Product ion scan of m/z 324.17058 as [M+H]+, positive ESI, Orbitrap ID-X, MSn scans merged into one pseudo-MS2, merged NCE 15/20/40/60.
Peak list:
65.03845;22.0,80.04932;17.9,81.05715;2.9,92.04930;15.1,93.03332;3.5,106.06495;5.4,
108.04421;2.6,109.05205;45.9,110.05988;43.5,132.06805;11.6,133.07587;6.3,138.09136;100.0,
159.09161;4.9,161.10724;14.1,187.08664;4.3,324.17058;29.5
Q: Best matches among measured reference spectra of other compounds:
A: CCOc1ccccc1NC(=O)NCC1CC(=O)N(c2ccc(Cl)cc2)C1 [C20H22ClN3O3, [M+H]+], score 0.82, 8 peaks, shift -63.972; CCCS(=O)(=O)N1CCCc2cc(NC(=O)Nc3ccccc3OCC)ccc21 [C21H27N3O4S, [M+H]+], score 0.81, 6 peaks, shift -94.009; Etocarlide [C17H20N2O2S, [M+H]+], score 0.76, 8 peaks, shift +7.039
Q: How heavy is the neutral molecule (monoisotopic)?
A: 323.1634
Q: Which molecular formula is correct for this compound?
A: C19H21N3O2
Q: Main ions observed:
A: 161.10724 C10H13N2+, 138.09136 C8H12NO+, 132.06805 C8H8N2+, 110.05988 C6H8NO+, 109.05205 C6H7NO+, 92.04930 C6H6N+, 80.04932 C5H6N+, 65.03845 C5H5+
Q: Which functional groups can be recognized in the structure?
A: urea; benzene ring; indole
Q: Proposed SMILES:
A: c1cccc(OCC)c1NC(=O)Nc1cn(CC)c2ccccc12
